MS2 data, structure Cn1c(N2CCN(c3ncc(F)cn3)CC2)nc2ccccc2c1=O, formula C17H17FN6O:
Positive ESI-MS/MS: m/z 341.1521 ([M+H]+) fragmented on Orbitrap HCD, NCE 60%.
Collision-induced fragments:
strong, > 30 %: 202.0972; 159.0550 | medium, 5–30 %: 140.0617; 166.0774; 146.0598; 131.0602 | weak, ≤ 5 %: 115.0301; 132.0443; 124.0304; 145.0759; 113.0508; 151.0538
